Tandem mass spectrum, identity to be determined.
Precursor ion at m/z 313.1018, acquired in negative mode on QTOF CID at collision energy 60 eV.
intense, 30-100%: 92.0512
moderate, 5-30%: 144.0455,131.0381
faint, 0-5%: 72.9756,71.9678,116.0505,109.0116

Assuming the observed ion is [M-H]-, M is 313.1018 + 1.0073 = 314.1091 Da.
Got 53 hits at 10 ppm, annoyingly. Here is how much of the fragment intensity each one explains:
C8H20FN6O2PS +0.2 ppm, 97%
C17H18N2O2S +0.6 ppm, 100%
C10H18N8S2 -1.6 ppm, 94%
C14H19FN2O3S -3.1 ppm, 100%
C10H15FN8OS +5.5 ppm, 100%
Coverage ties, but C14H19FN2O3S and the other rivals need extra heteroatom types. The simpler C17H18N2O2S is right (+0.6 ppm; RDBE 10).
Working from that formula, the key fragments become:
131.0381 C8H5NO-, loss of C9H12NOS
116.0505 C8H6N-, loss of C9H11NO2S
92.0512 C6H6N-, loss of C11H11NO2S
72.9756 C2HOS-, loss of C15H16N2O
71.9678 C2OS-, loss of C15H17N2O
Give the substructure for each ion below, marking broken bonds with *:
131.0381 *C(*)C(=O)Nc1ccccc1
72.9756 *SCC(*)=O
71.9678 *SCC(*)=O
Compound: CC(SCC(=O)Nc1ccccc1)C(=O)Nc1ccccc1; Formula: C17H18N2O2S
